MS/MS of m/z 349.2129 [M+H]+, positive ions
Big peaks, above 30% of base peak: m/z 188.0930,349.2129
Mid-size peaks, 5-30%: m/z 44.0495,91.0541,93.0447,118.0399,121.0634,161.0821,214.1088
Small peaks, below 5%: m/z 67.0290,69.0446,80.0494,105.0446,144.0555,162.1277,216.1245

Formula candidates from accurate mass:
C12H28N8O2S (+0.1 ppm), C19H34ClFS (+0.7 ppm), C12H25F5N6 (-1.3 ppm), C20H24N6 (-1.8 ppm), C17H33FN2S2 (-3.7 ppm); 13 CHNOPSFCl formulas within 5 ppm
Formula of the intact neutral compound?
C20H24N6
For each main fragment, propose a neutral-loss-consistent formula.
214.1088 C11H12N5+, 188.0930 C9H10N5+, 161.0821 C8H9N4+, 121.0634 C6H7N3+, 118.0399 C6H4N3+, 91.0541 C7H7+, 69.0446 C3H5N2+, 44.0495 C2H6N+
Which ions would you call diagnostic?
91.0541 = benzyl/tropylium
What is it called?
4-[4-(3-phenylpropyl)piperazin-1-yl]-6-(1H-pyrazol-1-yl)pyrimidine
What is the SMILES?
C(Cc1ccccc1)CN1CCN(c2cc(-n3cccn3)ncn2)CC1
Instrument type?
Orbitrap ID-X, MSn scans merged into one pseudo-MS2
CE:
merged NCE 20/40/45/60
